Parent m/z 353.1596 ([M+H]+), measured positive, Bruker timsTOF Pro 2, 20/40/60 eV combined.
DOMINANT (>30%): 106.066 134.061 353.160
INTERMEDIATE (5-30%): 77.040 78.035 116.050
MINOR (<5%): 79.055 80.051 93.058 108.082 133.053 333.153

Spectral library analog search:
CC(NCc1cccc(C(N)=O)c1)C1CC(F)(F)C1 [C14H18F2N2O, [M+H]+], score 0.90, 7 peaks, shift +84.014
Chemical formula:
C17H19F3N4O
Fragment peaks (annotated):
134.061 C8H8NO+
Report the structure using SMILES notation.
CCc1cnccc1C(=O)N1CCCC(c2ncc(C(F)(F)F)[nH]2)C1
